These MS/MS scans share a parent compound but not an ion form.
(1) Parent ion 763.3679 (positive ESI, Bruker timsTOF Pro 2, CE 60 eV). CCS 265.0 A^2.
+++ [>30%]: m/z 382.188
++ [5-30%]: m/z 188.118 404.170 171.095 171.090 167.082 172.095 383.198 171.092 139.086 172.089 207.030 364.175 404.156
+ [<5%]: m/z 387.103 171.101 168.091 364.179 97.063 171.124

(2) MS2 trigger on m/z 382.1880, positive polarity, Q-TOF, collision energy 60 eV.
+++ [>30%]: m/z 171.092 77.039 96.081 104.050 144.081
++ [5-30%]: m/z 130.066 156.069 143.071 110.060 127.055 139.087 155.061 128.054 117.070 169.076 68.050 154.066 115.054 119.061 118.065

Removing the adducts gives 381.1803 from 763.3679 as [2M+H]+; 381.1807 from 382.1880 as [M+H]+.
Suggest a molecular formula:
C20H23N5O3
Q: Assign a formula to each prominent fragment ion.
from the [M+H]+ precursor, 171.092 C11H11N2+, 156.069 C10H8N2+, 104.050 C7H6N+, 96.081 C6H10N+, 77.039 C6H5+
Enter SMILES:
CC1(C2CC2)NC(=O)N(CC(=O)NCCc2cnn(-c3ccccc3)c2)C1=O
